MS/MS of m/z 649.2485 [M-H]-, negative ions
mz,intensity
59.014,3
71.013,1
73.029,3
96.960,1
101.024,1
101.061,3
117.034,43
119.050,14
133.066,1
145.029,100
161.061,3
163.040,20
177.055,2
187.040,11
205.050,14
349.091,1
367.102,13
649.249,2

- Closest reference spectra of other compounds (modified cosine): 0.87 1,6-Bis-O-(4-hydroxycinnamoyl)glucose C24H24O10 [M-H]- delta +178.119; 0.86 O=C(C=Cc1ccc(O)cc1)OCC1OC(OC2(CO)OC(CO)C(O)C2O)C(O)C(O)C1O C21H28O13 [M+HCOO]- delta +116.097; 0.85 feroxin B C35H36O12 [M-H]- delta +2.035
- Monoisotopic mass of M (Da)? 650.2575
- Provide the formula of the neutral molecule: C32H42O14
- Which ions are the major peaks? 367.102 C17H19O9-, 205.050 C11H9O4-, 187.040 C11H7O3-, 163.040 C9H7O3-, 145.029 C9H5O2-, 119.050 C8H7O-, 117.034 C8H5O-, 73.029 C3H5O2-
- Sum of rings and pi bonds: 12
- Elucidated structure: CC(=O)OCC1(O)CCC2C(COC3OC(CO)C(O)C(O)C3OC(=O)C=Cc3ccc(O)cc3)=COC(OC(=O)CC(C)C)C21
- Instrument: Orbitrap ID-X
- Collision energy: stepped or merged NCE 20/30/60
